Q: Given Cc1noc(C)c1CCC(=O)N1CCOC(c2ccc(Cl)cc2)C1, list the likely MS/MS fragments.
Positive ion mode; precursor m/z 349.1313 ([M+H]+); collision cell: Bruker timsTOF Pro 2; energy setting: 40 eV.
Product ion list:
tall, above 30% of base peak:
110.0604 [C6H8NO+] / 198.0687 [C10H13ClNO+]
medium, 5-30%:
68.0499 [C4H6N+] / 180.0578 [C10H11ClN+] / 153.0344 / 130.0657 [C9H8N+] / 145.0890 [C10H11N+]
